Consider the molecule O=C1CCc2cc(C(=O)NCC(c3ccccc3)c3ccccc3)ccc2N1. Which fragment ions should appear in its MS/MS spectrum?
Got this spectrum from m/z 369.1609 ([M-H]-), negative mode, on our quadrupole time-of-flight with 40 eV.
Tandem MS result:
#m/e	relative abundance	Ion
201.0669	100	C11H9N2O2-
145.0536	53	C9H7NO-
189.0671	45	C10H9N2O2-
159.0684	21	C10H9NO-
173.0484	19	C10H7NO2-
369.1616	17	C24H21N2O2-
171.0561	3	C10H7N2O-
144.0447	2	C9H6NO-
